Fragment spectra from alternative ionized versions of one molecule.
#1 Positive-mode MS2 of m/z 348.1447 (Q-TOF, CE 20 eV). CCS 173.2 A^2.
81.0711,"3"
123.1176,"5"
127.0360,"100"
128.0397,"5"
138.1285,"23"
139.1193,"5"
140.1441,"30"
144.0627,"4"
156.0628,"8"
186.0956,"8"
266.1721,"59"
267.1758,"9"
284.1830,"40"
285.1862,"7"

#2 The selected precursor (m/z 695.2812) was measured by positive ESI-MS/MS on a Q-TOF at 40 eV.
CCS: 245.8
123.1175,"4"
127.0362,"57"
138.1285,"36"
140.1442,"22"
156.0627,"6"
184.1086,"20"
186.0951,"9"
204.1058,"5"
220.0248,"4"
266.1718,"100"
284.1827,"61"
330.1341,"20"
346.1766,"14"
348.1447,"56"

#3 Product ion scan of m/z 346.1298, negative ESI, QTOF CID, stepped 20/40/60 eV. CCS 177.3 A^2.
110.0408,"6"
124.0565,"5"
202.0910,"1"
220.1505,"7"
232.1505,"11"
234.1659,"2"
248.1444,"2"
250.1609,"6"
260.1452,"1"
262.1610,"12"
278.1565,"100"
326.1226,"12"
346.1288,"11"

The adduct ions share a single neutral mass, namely 347.1374 from 348.1447 as [M+H]+, 347.1370 from 695.2812 as [2M+H]+, 347.1371 from 346.1298 as [M-H]-.
What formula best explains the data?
C16H23F2NO3S
Assigned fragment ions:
from the [2M+H]+ precursor, 204.1058 C9H18NO2S+, 186.0951 C9H16NOS+, 140.1442 C9H18N+, 138.1285 C9H16N+, 123.1175 C9H15+
SMILES:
O=S(=O)(Cc1c(F)cccc1F)NCC1(CCO)CCCCC1
